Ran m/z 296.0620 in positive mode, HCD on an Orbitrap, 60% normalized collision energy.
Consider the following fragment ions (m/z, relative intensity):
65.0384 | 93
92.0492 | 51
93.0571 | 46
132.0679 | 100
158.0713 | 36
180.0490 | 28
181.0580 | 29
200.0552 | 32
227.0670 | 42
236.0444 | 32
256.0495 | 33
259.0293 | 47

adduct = [M+H]+
formula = C11H7F6N3
groups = aniline nitrogen; benzene ring; pyrazole; trifluoromethyl
smiles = Nc1ccc(-n2nc(C(F)(F)F)cc2C(F)(F)F)cc1
